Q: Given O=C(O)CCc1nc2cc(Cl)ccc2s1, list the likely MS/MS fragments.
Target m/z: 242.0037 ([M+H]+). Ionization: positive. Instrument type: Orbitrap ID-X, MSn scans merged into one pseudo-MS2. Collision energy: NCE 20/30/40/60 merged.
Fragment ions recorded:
44.979, 35%
68.979, 8%
72.984, 5%
75.023, 4%
81.987, 6%
89.039, 3%
99.000, 10%
108.003, 46%
116.049, 3%
135.014, 5% = C7H5NS+
138.011, 12%
141.964, 9%
142.972, 45%
146.006, 3% = C8H4NS+
160.021, 8% = C9H6NS+
161.029, 9% = C9H7NS+
181.983, 78% = C8H5ClNS+
195.998, 100% = C9H7ClNS+
223.993, 57% = C10H7ClNOS+
242.004, 6% = C10H9ClNO2S+
